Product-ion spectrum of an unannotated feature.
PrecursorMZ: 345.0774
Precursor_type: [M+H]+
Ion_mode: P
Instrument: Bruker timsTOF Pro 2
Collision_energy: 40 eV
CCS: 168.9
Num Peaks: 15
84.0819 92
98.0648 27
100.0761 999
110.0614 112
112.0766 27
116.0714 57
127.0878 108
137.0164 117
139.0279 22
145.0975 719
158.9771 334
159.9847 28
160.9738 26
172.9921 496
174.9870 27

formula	C15H18Cl2N2O3
smiles	NC(=O)C1(O)CCCN(C(=O)CCc2ccc(Cl)cc2Cl)C1
